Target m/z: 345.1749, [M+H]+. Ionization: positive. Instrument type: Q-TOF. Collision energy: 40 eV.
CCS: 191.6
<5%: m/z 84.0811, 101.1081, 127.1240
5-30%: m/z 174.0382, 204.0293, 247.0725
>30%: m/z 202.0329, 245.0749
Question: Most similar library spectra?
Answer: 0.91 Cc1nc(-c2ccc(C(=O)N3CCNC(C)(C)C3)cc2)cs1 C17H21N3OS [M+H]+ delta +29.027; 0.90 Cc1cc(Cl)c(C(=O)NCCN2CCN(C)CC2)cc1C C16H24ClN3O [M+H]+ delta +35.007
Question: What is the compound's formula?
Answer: C18H24N4OS
Question: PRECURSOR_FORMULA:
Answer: C18H25N4OS+
Question: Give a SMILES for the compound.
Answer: Cc1csc(-c2ccc(C(=O)NCCN3CCN(C)CC3)cc2)n1
